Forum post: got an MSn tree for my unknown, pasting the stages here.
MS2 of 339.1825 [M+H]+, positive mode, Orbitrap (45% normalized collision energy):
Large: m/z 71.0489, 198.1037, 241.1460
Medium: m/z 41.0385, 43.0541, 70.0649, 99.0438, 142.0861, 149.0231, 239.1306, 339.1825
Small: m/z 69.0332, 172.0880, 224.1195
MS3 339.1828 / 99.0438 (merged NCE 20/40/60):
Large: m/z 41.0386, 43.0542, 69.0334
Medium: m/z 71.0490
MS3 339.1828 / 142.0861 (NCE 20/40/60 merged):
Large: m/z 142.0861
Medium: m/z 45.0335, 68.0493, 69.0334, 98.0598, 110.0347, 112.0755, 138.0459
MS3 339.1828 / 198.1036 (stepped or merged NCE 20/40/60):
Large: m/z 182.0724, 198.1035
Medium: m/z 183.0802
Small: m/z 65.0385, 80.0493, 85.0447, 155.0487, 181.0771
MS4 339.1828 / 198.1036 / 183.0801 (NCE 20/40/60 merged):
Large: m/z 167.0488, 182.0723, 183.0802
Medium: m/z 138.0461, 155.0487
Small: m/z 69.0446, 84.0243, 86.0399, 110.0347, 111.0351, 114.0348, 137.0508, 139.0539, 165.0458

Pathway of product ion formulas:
C16H24FN4O3+, minus C11H17FN4O gives C5H7O2+
C16H24FN4O3+, minus C9H12FN3O gives C7H12NO2+
C16H24FN4O3+, minus C7H11NO2 gives C9H13FN3O+, minus CH3 gives C8H10FN3O+
Q: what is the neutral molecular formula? C16H23FN4O3. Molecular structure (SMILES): CC(C)c1nc(N2CCN(C(=O)C3CCOC3)CC2)[nH]c(=O)c1F.
